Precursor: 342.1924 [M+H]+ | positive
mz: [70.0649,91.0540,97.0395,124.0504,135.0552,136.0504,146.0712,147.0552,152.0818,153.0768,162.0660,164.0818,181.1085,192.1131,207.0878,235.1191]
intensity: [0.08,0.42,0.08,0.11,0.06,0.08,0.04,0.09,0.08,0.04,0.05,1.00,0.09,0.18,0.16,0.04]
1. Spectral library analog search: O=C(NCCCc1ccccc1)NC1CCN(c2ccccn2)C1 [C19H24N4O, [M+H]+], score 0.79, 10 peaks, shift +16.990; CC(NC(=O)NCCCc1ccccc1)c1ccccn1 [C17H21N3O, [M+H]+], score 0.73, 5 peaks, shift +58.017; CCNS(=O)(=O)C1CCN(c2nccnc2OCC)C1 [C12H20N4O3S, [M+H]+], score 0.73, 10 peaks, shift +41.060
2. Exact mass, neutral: 341.1852
3. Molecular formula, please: C18H23N5O2
4. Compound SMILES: CCOc1nccnc1N1CCC(NC(=O)NCc2ccccc2)C1
5. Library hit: 1-BENZYL-3-[1-(3-ETHOXYPYRAZIN-2-YL)PYRROLIDIN-3-YL]UREA
6. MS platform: Orbitrap ID-X
7. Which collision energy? NCE 60%
